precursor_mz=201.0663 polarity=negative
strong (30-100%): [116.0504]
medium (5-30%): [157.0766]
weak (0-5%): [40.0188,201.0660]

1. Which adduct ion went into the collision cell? [M-H]-
2. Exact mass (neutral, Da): 202.0742
3. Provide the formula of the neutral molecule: C11H10N2O2
4. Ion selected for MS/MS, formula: C11H9N2O2-
5. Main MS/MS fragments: 157.0766 C10H9N2-
6. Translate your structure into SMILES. c1(-n2ccc(C)n2)ccccc1C(=O)O
7. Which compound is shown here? 2-(3-methyl-1H-pyrazol-1-yl)benzoic acid
8. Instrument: Orbitrap ID-X
9. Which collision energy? NCE 15/20/60 merged
